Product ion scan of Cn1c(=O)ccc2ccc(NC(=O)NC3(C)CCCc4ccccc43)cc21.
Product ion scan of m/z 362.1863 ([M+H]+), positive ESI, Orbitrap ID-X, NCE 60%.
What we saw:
m/z	Rel. Int.	label
201.0663	1.000	C11H9N2O2+
175.0869	0.422	C10H11N2O+
160.0633	0.105	C9H8N2O+
145.1014	0.054	C11H13+
186.0428	0.035	C10H6N2O2+
173.0714	0.029	C10H9N2O+
145.0762	0.026	C9H9N2+
